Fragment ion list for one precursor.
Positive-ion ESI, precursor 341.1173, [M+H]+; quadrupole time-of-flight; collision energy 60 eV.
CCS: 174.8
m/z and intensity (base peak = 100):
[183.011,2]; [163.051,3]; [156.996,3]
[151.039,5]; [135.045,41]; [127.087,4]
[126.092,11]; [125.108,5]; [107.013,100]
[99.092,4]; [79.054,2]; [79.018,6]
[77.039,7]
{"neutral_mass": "340.1093", "precursor_ion": "C15H21N2O5S+", "fragments": "135.045 C8H7O2+, 126.092 C7H12NO+, 107.013 C6H3O2+", "diagnostic_ions": "77.039 = phenyl", "formula": "C15H20N2O5S", "rdbe": "7", "groups": "lactam, sulfonamide, benzene ring, piperazine", "smiles": "CN1CCN(S(=O)(=O)c2ccc3c(c2)OCCO3)C(C)(C)C1=O", "name": "4-(2,3-dihydro-1,4-benzodioxine-6-sulfonyl)-1,3,3-trimethylpiperazin-2-one"}
